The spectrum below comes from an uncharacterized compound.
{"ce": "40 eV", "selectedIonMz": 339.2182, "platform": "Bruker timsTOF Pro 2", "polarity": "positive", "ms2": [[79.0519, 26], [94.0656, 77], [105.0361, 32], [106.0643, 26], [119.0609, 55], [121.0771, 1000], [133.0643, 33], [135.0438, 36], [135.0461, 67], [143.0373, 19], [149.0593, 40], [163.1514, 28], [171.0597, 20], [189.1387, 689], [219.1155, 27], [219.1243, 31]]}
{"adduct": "[M+H]+", "neutral_mass": "338.2107", "formula": "C20H26N4O", "smiles": "O=C(CCc1cccnc1)NC1CCCc2cn(C3CCCC3)nc21"}
